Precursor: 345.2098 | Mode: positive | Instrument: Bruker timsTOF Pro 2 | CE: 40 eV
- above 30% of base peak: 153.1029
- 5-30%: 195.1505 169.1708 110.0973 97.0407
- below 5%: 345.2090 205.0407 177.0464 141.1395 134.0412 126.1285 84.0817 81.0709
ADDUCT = [M+H]+
NEUTRAL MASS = 344.2012
PRECURSOR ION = C19H26FN4O+
FRAGMENTS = 195.1505 C11H19N2O+, 169.1708 C10H21N2+, 153.1029 C8H13N2O+, 110.0973 C7H12N+, 97.0407 C4H5N2O+
FORMULA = C19H25FN4O
RDBE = 9
GROUPS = tertiary amine; nitrile; urea; benzene ring; pyrrolidine; aryl fluoride
SMILES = CC(C)N1C2CCC1CN(C(=O)NCc1cc(C#N)ccc1F)CC2
NAME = N-[(5-cyano-2-fluorophenyl)methyl]-9-(propan-2-yl)-3,9-diazabicyclo[4.2.1]nonane-3-carboxamide
